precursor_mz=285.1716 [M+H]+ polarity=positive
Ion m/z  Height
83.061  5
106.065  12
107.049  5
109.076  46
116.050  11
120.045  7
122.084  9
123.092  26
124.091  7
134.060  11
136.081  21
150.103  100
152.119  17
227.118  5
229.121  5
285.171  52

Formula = C16H20N4O
Precursor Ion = C16H21N4O+
Groups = phenol, aniline nitrogen, benzene ring, piperazine, pyrimidine
Smiles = Cc1cc(N2CCN(c3ccc(O)cc3)CC2)nc(C)n1
Name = 4-[4-(2,6-dimethylpyrimidin-4-yl)piperazin-1-yl]phenol
Instrument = Bruker timsTOF Pro 2
Collision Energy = 40 eV
Ccs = 174.0
